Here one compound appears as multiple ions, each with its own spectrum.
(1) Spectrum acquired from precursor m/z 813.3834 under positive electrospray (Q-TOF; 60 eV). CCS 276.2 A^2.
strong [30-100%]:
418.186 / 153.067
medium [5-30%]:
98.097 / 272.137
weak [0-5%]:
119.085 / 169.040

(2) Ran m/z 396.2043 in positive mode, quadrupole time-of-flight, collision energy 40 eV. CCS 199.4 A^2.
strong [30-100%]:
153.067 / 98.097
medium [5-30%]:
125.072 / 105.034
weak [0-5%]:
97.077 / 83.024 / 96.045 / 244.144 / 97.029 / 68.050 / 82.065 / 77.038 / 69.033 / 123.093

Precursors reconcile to 395.1971 from 813.3834 as [2M+Na]+, 395.1970 from 396.2043 as [M+H]+.
Question: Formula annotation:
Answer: C21H25N5O3
Question: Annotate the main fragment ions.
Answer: from the [M+H]+ precursor, 153.067 C7H9N2O2+; 125.072 C6H9N2O+; 105.034 C7H5O+; 98.097 C6H12N+; 97.077 C5H9N2+
Question: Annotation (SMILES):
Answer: C1(c2noc(-c3ccccc3)n2)CCCCCN1C(=O)CCCc1nc(C)no1
Question: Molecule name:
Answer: 4-(3-methyl-1,2,4-oxadiazol-5-yl)-1-[2-(5-phenyl-1,2,4-oxadiazol-3-yl)azepan-1-yl]butan-1-one
